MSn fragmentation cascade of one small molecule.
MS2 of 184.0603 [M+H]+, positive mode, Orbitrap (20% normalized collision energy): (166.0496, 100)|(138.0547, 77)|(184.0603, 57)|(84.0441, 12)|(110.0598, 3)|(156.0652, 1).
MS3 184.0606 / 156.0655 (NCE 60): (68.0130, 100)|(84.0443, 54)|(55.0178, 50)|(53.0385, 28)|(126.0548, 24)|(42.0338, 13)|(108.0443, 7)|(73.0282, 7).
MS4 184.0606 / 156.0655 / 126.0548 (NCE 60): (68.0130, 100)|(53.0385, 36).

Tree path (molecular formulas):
C8H10NO4+, minus CO gives C7H10NO3+, minus CH2O gives C6H8NO2+
Which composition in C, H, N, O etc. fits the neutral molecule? C8H9NO4. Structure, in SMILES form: n1(CC(=O)O)c(C)cc(O)cc1=O.
